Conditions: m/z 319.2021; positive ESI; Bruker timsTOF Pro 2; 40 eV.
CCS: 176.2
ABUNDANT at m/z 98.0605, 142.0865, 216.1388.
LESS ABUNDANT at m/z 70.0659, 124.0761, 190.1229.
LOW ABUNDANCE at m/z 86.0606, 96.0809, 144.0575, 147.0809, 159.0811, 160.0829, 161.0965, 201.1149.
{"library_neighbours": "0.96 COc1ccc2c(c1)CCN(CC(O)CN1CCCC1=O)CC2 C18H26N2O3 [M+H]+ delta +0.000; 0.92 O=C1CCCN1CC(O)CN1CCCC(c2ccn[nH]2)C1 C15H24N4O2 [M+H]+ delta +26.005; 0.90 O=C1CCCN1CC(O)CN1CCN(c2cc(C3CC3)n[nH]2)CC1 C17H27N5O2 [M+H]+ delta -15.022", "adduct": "[M+H]+", "candidate_formulas": "C18H26N2O3 (+1.5 ppm), C18H26F4 (-7.0 ppm), C13H24F2N6O (-9.9 ppm), C14H22N8O (+10.0 ppm); 18 CHNOPSFCl formulas within 10 ppm", "formula": "C18H26N2O3", "fragments": "216.1388 C14H18NO+; 142.0865 C7H12NO2+; 124.0761 C7H10NO+; 98.0605 C5H8NO+; 70.0659 C4H8N+", "smiles": "COc1cccc2c1CCN(CC(O)CN1CCCC1=O)CC2", "name": "1-[2-hydroxy-3-(6-methoxy-2,3,4,5-tetrahydro-1H-3-benzazepin-3-yl)propyl]pyrrolidin-2-one"}
